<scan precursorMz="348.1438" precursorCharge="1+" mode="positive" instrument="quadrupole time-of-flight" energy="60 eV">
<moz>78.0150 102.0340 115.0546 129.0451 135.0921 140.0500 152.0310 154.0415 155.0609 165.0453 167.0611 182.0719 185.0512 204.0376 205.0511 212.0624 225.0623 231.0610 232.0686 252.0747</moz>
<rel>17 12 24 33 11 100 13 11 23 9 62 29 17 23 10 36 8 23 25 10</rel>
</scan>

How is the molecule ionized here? [M+H]+. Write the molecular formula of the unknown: C17H16F3N5. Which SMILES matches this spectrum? Cc1cc(C)n(C2CN(c3nc(C(F)(F)F)nc4ccccc34)C2)n1.
